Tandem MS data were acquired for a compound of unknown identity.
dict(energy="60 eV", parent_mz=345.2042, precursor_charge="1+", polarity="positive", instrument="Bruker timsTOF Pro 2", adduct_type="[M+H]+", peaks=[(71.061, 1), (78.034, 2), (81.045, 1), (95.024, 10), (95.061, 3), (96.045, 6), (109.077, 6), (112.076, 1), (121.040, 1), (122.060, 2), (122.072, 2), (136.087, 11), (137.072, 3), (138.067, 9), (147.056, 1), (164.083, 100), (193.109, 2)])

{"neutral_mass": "344.1961", "precursor_ion": "C17H25N6O2+", "formula": "C17H24N6O2", "smiles": "CCOc1ccnc(N2CCN(C(=O)CCCn3cccn3)CC2)n1", "name": "1-[4-(4-ethoxypyrimidin-2-yl)piperazin-1-yl]-4-(1H-pyrazol-1-yl)butan-1-one"}
